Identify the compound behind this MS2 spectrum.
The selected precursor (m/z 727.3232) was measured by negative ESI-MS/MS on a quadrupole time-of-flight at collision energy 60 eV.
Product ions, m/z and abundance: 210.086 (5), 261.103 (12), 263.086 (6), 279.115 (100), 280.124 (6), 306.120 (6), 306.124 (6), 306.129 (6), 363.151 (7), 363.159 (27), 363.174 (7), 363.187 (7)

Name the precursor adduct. [2M-H]-
Give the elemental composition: C19H20N6O2
Functional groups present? amide, benzene ring
Structure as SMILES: Cc1ccc(C(=O)NC(C)c2nnnn2C)cc1NC(=O)c1ccccc1
